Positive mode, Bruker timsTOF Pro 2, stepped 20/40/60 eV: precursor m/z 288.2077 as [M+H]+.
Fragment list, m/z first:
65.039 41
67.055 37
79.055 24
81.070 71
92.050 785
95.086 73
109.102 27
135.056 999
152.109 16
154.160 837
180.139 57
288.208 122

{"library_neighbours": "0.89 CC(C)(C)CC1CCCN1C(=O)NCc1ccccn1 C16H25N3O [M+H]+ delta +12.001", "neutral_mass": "287.1998", "formula": "C17H25N3O", "fragments": "154.160 C10H20N+, 135.056 C7H7N2O+, 92.050 C6H6N+", "rdbe": "7", "smiles": "O=C(NCc1ccccn1)N1CCC2(CCCCC2)CC1"}
